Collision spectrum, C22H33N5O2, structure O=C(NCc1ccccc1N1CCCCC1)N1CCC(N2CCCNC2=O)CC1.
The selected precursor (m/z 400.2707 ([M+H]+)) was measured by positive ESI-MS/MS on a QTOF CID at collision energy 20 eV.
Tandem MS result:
+++ (above 30% of base peak)	217.1341 [C13H17N2O+],400.2712 [C22H34N5O2+]
++ (5-30%)	174.1285 [C12H16N+],184.1450 [C9H18N3O+]
Ion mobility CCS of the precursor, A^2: 193.1
